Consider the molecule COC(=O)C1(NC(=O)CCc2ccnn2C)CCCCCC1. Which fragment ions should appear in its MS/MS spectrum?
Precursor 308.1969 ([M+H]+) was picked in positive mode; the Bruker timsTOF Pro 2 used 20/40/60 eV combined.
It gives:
67.055 <5>[C5H7+] 93.070 <3>[C7H9+] 95.061 <79>[C5H7N2+] 95.086 <24>[C7H11+] 109.077 <9>[C6H9N2+] 112.113 <100>[C7H14N+] 137.072 <11>[C7H9N2O+] 154.098 <6>[C7H12N3O+] 155.107 <10>[C9H15O2+] 172.134 <14>[C9H18NO2+] 248.176 <74>[C14H22N3O+] 276.170 <3>[C15H22N3O2+] 308.197 <69>[C16H26N3O3+]
